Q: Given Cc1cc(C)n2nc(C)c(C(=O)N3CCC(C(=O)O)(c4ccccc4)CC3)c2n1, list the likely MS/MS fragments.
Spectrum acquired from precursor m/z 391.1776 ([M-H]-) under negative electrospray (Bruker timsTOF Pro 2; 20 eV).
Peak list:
266.1298 64
306.1615 46
347.1878 999
Collision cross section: 216.8
